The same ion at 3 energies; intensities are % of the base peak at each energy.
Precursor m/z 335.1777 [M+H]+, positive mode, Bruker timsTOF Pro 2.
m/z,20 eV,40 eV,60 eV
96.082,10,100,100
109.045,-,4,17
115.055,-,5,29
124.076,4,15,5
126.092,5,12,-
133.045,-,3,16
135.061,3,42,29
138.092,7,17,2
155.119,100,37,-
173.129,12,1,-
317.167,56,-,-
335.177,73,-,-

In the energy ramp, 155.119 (C8H15N2O+) starts as the base peak and 96.082 (C6H10N+) ends as it.
1. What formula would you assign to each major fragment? 317.167 C18H22FN2O2+; 173.129 C8H17N2O2+; 155.119 C8H15N2O+; 138.092 C8H12NO+; 135.061 C9H8F+; 133.045 C9H6F+; 126.092 C7H12NO+; 109.045 C7H6F+
2. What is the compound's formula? C18H23FN2O3
3. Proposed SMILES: CNC(=O)CC1(O)CCCN(C(=O)CC=Cc2ccc(F)cc2)C1
